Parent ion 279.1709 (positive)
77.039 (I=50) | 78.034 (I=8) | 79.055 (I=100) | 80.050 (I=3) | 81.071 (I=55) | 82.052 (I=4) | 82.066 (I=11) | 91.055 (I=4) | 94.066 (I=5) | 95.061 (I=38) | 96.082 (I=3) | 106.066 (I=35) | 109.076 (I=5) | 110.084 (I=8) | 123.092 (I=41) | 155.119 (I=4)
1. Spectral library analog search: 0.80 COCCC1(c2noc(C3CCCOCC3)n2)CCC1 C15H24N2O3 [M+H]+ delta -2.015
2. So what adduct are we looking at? [M+H]+
3. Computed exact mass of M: 278.1630
4. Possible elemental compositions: C8H22N8OS (-0.4 ppm), C12H23FN2O4 (-2.0 ppm), C15H22N2O3 (+2.1 ppm), C10H23ClN6O (+5.2 ppm), C15H25ClF2 (+8.4 ppm); 12 CHNOPSFCl formulas within 10 ppm
5. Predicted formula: C15H22N2O3
6. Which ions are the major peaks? 123.092 C7H11N2+; 110.084 C6H10N2+; 109.076 C6H9N2+; 95.061 C5H7N2+; 82.052 C4H6N2+; 81.071 C6H9+; 79.055 C6H7+; 77.039 C6H5+
7. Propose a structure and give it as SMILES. COCC1(c2noc(C3CC34CCOC4)n2)CCCC1
8. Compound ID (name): 3-[1-(methoxymethyl)cyclopentyl]-5-{5-oxaspiro[2.4]heptan-1-yl}-1,2,4-oxadiazole
9. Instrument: Bruker timsTOF Pro 2
10. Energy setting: 60 eV
11. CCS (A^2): 165.4
